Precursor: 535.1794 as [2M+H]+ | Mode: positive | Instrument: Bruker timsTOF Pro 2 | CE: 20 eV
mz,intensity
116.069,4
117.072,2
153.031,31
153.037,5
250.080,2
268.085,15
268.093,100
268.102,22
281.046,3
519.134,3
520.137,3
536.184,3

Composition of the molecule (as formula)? C11H13N3O5. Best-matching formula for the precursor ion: C22H27N6O10+. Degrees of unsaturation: 7. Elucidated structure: O=C(O)CN(C(=O)Cn1ccc(=O)[nH]c1=O)C1CC1.
